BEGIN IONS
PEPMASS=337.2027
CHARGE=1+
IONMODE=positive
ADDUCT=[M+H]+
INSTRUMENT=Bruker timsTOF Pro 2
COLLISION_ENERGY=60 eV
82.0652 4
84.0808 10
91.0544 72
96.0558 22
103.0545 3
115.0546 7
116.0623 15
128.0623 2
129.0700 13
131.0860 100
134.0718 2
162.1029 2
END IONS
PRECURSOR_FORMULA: C20H25N4O+
Characteristic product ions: 91.0544 = benzyl/tropylium; 84.0808 = tetrahydropyridinium (piperidine type)
Which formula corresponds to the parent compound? C20H24N4O
Propose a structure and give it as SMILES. O=C(C1CCCc2ccccc21)N1CCC(Nc2cccnn2)CC1
Assigned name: N-[1-(1,2,3,4-tetrahydronaphthalene-1-carbonyl)piperidin-4-yl]pyridazin-3-amine
